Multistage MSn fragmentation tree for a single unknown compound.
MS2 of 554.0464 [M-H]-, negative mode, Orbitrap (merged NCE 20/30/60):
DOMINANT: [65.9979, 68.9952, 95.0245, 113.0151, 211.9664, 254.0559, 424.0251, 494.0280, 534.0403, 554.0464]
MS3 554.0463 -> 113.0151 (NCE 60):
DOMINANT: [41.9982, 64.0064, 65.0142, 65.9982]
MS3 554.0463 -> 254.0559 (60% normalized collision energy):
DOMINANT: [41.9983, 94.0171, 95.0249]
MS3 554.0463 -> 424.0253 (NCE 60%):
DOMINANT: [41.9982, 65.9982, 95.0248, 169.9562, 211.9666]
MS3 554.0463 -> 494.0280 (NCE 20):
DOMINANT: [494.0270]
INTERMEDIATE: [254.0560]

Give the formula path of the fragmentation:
C22H16Cl2F6N3O3- -(F3H3)-> C22H13Cl2F3N3O3-
Molecular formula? C22H17Cl2F6N3O3. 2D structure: Cc1cc(C2=NOC(c3cc(Cl)cc(Cl)c3)(C(F)(F)F)C2)ccc1C(=O)NCC(=O)NCC(F)(F)F. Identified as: Fluralaner.
